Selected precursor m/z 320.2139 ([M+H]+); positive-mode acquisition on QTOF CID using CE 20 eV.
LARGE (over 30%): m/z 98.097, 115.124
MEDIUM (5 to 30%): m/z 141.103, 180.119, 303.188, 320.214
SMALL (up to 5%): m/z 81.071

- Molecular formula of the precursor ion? C18H27FN3O+
- Assigned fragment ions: 303.188 C18H24FN2O+, 180.119 C11H15FN+, 141.103 C7H13N2O+, 115.124 C6H15N2+, 98.097 C6H12N+
- NEUTRAL_LOSSES: H3N (ammonia) to 303.188
- Composition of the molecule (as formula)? C18H26FN3O
- Translate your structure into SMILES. NC1CCCCC1NC(=O)NC1CCC(c2cccc(F)c2)C1
